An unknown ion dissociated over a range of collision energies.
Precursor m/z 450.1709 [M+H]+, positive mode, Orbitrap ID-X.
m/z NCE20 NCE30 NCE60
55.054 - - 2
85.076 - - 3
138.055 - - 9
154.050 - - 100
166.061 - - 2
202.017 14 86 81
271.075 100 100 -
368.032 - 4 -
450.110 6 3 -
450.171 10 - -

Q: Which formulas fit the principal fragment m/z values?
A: 271.075 C11H15N2O4S+, 202.017 C7H8NO4S+
Q: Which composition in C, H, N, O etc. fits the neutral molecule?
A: C21H27N3O6S
Q: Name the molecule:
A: METHYL 4-({2-[(4-ETHOXYPHENYL)(METHYL)CARBAMOYL]PYRROLIDIN-1-YL}SULFONYL)-1-METHYL-1H-PYRROLE-2-CARBOXYLATE
Q: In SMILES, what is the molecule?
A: CCOc1ccc(N(C)C(=O)C2CCCN2S(=O)(=O)c2cc(C(=O)OC)n(C)c2)cc1
